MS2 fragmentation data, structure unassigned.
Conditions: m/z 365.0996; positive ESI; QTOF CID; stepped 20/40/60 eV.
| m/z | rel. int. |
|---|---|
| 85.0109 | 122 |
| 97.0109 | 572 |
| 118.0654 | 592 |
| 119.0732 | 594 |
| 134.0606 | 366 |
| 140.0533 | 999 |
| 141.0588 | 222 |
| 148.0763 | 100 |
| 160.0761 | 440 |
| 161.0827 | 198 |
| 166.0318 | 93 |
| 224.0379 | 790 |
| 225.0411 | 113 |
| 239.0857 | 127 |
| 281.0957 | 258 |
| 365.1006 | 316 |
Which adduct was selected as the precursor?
[M+H]+
Proposed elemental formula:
C17H20N2O3S2
Write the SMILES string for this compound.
CCN(Cc1cccs1)S(=O)(=O)c1ccc2c(c1)CCN2C(C)=O
Compound:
1-acetyl-N-ethyl-N-[(thiophen-2-yl)methyl]-2,3-dihydro-1H-indole-5-sulfonamide
